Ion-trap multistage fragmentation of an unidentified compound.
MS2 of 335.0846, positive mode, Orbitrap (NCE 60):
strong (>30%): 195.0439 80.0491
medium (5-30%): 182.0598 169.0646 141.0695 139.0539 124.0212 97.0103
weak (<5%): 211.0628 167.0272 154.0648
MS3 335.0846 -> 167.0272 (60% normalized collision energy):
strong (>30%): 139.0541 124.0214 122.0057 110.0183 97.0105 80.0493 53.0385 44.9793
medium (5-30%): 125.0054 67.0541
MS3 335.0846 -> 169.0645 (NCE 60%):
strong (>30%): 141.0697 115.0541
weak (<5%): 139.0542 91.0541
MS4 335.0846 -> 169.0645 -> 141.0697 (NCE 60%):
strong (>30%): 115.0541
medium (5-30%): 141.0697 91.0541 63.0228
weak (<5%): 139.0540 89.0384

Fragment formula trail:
C19H15N2O2S+ -(C12H8O)-> C7H7N2OS+
C19H15N2O2S+ -(C7H6N2OS)-> C12H9O+ -(CO)-> C11H9+
Adduct: [M+H]+
Formula: C19H14N2O2S
Smiles: Cc1ccsc1C=NNC(=O)c1cc2c(ccc3ccccc32)o1
